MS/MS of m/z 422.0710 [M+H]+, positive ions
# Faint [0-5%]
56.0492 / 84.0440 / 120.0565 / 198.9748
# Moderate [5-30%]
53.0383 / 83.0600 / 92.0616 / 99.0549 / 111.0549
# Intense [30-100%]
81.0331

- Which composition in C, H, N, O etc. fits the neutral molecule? C18H20BrN3O4
- Which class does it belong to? Benzenoids / Phenol ethers
- Putative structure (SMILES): CC(CC(=O)NCc1ccco1)=NNC(=O)COc1ccc(C)cc1Br
- Which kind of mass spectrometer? Orbitrap ID-X
- Collision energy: NCE 60
